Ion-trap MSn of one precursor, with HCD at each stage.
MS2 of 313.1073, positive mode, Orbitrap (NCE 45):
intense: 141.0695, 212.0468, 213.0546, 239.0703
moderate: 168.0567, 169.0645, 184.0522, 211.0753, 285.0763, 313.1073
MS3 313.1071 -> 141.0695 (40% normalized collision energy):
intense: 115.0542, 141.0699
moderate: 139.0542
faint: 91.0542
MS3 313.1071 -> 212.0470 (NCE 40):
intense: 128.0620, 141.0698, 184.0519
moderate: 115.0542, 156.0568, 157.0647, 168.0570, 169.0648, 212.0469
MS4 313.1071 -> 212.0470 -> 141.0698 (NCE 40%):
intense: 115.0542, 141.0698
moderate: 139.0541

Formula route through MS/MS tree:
C18H17O5+ -(C5H9O2)-> C13H8O3+
1. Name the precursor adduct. [M+H]+
2. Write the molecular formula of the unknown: C18H16O5
3. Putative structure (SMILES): CCOC(=O)C(C)Oc1ccc2c(c1)oc(=O)c1ccccc12
